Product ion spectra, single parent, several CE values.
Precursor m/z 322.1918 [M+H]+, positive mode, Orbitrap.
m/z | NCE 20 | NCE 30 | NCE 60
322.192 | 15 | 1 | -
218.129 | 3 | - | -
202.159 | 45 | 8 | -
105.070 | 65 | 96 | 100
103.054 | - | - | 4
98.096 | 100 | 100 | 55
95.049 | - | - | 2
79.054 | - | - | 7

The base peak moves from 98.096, C6H12N+, at the lowest energy to 105.070, C8H9+, at the highest.
FRAGMENTS: 202.159 C14H20N+; 105.070 C8H9+; 98.096 C6H12N+
FORMULA: C20H23N3O
NAME: 2-{[1-(1-phenylethyl)piperidin-4-yl]methoxy}pyridine-4-carbonitrile
SMILES: c1ccccc1C(C)N1CCC(COc2cc(C#N)ccn2)CC1
